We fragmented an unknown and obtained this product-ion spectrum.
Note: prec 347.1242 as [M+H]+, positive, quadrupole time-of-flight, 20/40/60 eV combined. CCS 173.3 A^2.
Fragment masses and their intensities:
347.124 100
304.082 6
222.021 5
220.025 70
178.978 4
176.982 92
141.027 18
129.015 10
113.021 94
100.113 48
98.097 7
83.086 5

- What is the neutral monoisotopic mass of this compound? 346.1163
- Assign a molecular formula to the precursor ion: C15H21F2N2O3S+
- Assign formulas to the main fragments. 220.025 C8H8F2NO2S+, 176.982 C6H3F2O2S+, 113.021 C6H3F2+
- Which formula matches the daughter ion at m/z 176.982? C6H3F2O2S+
- Identify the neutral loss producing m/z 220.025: C7H13NO
- Determine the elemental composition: C15H20F2N2O3S
- how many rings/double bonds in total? 6
- Substructures: amide; sulfonamide; benzene ring; piperidine; aryl fluoride
- Top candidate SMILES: CC(NS(=O)(=O)c1cc(F)ccc1F)C(=O)N1CCCCC1C
- Give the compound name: 2,5-difluoro-N-[1-(2-methylpiperidin-1-yl)-1-oxopropan-2-yl]benzene-1-sulfonamide
